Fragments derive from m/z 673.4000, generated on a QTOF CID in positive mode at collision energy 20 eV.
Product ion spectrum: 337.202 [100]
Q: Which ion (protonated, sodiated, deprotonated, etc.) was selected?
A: [2M+H]+
Q: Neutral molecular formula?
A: C20H24N4O
